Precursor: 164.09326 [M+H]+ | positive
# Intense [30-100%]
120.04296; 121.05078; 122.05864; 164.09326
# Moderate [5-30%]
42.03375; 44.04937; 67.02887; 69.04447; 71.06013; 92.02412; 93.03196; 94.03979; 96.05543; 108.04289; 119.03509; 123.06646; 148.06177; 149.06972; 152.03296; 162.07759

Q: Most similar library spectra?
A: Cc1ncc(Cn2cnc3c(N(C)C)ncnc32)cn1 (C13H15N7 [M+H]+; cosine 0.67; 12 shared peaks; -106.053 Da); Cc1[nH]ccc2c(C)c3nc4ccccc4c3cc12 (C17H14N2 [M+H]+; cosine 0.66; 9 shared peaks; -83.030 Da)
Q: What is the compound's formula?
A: C7H9N5
Q: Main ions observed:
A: 149.06972 C6H7N5+; 148.06177 C6H6N5+; 121.05078 C5H5N4+; 120.04296 C5H4N4+; 119.03509 C5H3N4+
Q: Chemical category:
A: Purines and purine derivatives
Q: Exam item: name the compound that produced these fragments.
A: 6-dimethylaminopurine
Q: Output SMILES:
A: CN(C)c1ncnc2nc[nH]c12
Q: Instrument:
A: Orbitrap ID-X
Q: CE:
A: 60% (normalized)
